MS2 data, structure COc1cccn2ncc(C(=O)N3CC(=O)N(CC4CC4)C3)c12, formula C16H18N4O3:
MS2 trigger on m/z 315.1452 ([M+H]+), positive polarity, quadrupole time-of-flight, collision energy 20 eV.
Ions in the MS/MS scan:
strong (>30%): 175.051
medium (5-30%): 315.146 232.072 204.077
Collision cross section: 175.2
